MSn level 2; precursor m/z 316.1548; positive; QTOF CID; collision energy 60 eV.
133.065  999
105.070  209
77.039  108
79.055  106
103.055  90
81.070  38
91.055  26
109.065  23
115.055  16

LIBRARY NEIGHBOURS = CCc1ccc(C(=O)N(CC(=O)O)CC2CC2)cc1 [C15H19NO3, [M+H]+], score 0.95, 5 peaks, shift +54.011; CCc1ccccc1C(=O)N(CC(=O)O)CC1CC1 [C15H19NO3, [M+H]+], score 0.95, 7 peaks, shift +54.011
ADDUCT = [M+H]+
NEUTRAL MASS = 315.1471
FORMULA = C18H21NO4
PRECURSOR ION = C18H22NO4+
FRAGMENTS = 133.065 C9H9O+, 105.070 C8H9+, 103.055 C8H7+, 79.055 C6H7+, 77.039 C6H5+
SMILES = O=C(O)C1CC12CCN(C(=O)Cc1ccc3c(c1)CCO3)CC2
